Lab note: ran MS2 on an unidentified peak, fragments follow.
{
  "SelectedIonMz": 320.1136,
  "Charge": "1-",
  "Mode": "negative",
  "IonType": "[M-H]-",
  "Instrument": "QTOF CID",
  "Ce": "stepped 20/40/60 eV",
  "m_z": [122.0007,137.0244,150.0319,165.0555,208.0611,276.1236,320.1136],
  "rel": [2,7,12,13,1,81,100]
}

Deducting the [M-H]- adduct from the precursor gives 320.1136 + 1.0073 = 321.1209 Da.
44 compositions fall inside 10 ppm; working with C16H19NO6 (-1.1 ppm; RDBE 8).
Diagnostic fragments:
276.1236 C15H18NO4-, loss of carbon dioxide (CO2)
165.0555 C9H9O3-, loss of C7H9NO3
150.0319 C8H6O3-, loss of C8H12NO3
137.0244 C7H5O3-, loss of C9H13NO3
Which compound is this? 1-(8-methoxy-2,3-dihydro-1,4-benzodioxine-6-carbonyl)piperidine-3-carboxylic acid, C16H19NO6, SMILES OC(=O)C1CCCN(C(=O)c2cc(OC)c3c(c2)OCCO3)C1.
